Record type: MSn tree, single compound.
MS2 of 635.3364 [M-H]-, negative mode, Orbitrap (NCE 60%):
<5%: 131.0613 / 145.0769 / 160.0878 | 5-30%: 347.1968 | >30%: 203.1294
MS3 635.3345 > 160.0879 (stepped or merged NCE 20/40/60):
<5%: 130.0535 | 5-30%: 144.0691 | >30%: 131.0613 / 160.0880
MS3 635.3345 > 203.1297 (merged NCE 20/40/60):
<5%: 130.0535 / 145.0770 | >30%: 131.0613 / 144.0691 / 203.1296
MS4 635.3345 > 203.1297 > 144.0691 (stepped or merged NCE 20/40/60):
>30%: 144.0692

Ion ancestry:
C38H39N10- -(C29H29N7)-> C9H10N3-
- Assigned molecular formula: C38H40N10
- What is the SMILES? Cc1ccc2nc(CN(CCN(Cc3nc4ccc(C)cc4[nH]3)Cc3nc4ccc(C)cc4[nH]3)Cc3nc4ccc(C)cc4[nH]3)[nH]c2c1
